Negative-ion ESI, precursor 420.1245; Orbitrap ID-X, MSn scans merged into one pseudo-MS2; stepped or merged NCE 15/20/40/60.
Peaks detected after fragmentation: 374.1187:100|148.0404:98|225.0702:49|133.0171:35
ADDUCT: [M+HCOO]-
FORMULA: C18H21N3O4S
SMILES: CCNS(=O)(=O)c1ccc2c(c1)N(C(=O)Cc1ccc(OC)cn1)CC2
